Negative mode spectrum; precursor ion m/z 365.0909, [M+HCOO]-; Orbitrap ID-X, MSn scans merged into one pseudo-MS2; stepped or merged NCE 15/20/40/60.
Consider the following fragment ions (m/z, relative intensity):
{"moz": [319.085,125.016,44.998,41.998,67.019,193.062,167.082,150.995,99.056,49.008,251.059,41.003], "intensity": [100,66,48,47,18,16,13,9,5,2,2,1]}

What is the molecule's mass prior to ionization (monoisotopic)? 320.0928. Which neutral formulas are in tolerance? C16H17ClN2O3 (-0.2 ppm), C12H21ClF3O2P (+2.2 ppm), C9H17ClN8OS (-2.4 ppm); 32 CHNOPSFCl formulas within 5 ppm. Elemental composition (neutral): C16H17ClN2O3. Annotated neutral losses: CH2O2 (formic acid from the adduct) to 319.085. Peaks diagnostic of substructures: 41.998 = cyanate. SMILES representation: O=C(Cc1ccc(Cl)cc1)NCCCNC(=O)c1ccco1. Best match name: N-(3-{[(4-chlorophenyl)acetyl]amino}propyl)furan-2-carboxamide.
